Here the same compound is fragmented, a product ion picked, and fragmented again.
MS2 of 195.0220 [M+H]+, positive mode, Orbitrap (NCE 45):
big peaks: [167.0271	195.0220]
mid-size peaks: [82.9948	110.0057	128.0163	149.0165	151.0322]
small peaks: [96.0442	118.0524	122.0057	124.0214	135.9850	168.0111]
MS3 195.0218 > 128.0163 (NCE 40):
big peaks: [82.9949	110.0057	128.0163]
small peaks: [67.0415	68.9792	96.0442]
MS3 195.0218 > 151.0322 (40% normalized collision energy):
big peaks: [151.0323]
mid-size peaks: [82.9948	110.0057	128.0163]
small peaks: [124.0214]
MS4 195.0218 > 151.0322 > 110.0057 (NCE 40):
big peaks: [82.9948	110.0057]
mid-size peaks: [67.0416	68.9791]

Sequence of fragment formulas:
C8H7N2O2S+ -(CO2)-> C7H7N2S+ -(C2H3N)-> C5H4NS+
- Chemical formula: C8H6N2O2S
- Inferred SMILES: Cc1nsc2ncc(C(=O)O)cc12
